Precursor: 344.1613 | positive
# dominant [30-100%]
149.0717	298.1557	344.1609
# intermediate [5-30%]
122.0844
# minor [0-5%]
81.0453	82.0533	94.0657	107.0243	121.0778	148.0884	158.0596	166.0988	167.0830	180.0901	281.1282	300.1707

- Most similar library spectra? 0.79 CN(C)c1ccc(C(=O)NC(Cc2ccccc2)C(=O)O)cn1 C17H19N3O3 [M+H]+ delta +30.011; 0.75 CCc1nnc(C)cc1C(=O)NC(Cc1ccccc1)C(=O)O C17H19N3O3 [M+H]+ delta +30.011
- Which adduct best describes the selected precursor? [M+H]+
- Formulas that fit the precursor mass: C18H21N3O4 (+2.4 ppm), C16H26NO5P (-2.4 ppm), C16H23F2N3OS (+3.0 ppm); 50 CHNOPSFCl formulas within 10 ppm
- Elemental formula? C18H21N3O4
- State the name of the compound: 2-({5H,6H,7H,8H-imidazo[1,2-a]pyridin-3-yl}formamido)-3-(3-methoxyphenyl)propanoic acid
- Enter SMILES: COc1cccc(CC(NC(=O)c2cnc3n2CCCC3)C(=O)O)c1
- Instrument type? Bruker timsTOF Pro 2
- Collision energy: 20/40/60 eV combined
- Collision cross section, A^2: 183.1
